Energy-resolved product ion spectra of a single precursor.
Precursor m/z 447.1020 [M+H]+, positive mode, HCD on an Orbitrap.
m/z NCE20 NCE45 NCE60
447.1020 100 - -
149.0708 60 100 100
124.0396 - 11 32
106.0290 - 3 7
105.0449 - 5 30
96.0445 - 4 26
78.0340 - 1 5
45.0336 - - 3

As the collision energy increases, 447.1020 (C20H24BrN4O3+) gives way to 149.0708 (C8H9N2O+) as the dominant ion.
Candidate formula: C20H23BrN4O3
Identify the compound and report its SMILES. O=C(NCCN1CCN(C(=O)COc2ccc(Br)cc2)CC1)c1ccccn1
